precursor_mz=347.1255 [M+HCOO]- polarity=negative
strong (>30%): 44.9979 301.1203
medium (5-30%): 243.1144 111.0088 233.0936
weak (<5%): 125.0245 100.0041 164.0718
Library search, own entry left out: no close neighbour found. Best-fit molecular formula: C16H18N2O4. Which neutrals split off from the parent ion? CH2O2 (formic acid from the adduct) to 301.1203. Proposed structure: Cc1ccc(OCC(=O)NCCNC(=O)c2ccco2)cc1. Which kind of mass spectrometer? Orbitrap ID-X. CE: NCE 20%.
